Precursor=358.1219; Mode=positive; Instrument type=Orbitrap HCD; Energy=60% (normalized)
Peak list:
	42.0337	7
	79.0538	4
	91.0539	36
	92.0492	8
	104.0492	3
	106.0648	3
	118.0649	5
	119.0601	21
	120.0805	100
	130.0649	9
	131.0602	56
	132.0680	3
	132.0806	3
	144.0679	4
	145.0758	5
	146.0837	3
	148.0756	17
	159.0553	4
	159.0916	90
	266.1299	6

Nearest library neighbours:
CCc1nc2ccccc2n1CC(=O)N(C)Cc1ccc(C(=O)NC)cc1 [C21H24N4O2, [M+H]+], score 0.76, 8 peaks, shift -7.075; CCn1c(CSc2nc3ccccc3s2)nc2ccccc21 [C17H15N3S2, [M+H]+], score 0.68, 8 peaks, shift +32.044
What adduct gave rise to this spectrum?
[M+H]+
What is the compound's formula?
C18H19N3O3S
Proposed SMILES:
CN(C(=O)CN1c2ccccc2N(C2CC2)S1(=O)=O)c1ccccc1
Chemical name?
2-(3-cyclopropyl-2,2-dioxo-1,3-dihydro-2lambda6,1,3-benzothiadiazol-1-yl)-N-methyl-N-phenylacetamide
